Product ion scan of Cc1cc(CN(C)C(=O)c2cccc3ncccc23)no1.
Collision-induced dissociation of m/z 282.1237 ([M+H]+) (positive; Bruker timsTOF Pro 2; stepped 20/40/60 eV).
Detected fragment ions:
Mass = 102.0472, 103.0548, 128.0507, 129.0584, 156.0470, 158.0614, 168.0691, 171.0568, 184.0639, 187.0877, 198.0799, 199.0874, 226.0986, 282.1244
INTENSITY = 6, 2, 14, 70, 17, 29, 3, 4, 2, 3, 2, 2, 4, 100
label = -, -, C9H6N+, C9H7N+, C10H6NO+, C10H8NO+, C11H8N2+, C10H7N2O+, C11H8N2O+, C11H11N2O+, C12H10N2O+, C12H11N2O+, C13H12N3O+, C16H16N3O2+
